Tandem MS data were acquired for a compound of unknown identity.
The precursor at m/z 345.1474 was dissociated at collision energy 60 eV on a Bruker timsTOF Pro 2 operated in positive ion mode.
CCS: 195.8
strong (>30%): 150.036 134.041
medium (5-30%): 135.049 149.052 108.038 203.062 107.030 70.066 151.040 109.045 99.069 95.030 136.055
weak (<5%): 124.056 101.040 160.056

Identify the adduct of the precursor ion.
[M+H]+
Neutral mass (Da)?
344.1397
Precursor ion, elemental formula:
C16H18FN6O2+
Determine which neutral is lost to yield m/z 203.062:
C5H10N4O
Elemental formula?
C16H17FN6O2
Ring/double-bond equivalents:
11
functional_groups:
secondary amine; benzene ring; morpholine; aryl fluoride
Suggested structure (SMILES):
O1C(C)CNCC1c1nc(-c2ccc(Cn3cncn3)c(F)c2)no1
Compound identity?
(2R,6R)-2-(3-{3-fluoro-4-[(1H-1,2,4-triazol-1-yl)methyl]phenyl}-1,2,4-oxadiazol-5-yl)-6-methylmorpholine
